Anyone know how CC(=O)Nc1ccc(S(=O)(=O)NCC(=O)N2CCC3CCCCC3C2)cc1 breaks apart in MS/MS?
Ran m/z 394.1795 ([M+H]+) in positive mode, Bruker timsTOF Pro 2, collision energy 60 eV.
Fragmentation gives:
166.1234 9 C10H16NO+
156.0124 6 C6H6NO2S+
140.1442 52 C9H18N+
140.0172 5 C6H6NOS+
138.1284 14 C9H16N+
134.0610 100 C8H8NO+
123.1176 6 C9H15+
108.0454 68 C6H6NO+
106.0659 10 C7H8N+
95.0865 6 C7H11+
93.0345 44 C6H5O+
92.0504 33 C6H6N+
81.0708 32 C6H9+
79.0555 12 C6H7+
77.0398 6 C6H5+
